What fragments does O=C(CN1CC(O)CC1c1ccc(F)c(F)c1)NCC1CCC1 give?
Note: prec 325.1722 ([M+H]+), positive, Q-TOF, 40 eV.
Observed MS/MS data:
86.097 8 C5H12N+
127.036 100 C7H5F2+
165.052 28 C10H7F2+
167.067 25 C10H9F2+
177.052 8 C11H7F2+
181.070 8 C10H9F2N+
182.078 6 C10H10F2N+
192.063 8 C11H8F2N+
194.078 58 C11H10F2N+
212.089 18 C11H12F2NO+
